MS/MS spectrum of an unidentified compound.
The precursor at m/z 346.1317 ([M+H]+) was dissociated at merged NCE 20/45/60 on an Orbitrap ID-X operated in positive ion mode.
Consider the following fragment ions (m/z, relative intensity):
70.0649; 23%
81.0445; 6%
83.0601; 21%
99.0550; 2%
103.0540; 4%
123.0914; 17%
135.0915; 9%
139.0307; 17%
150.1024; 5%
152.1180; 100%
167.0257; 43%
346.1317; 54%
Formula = C18H20ClN3O2
Smiles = O=C(Cc1cc(Cl)cc2c1OCC2)N1CCCC(c2ccn[nH]2)C1
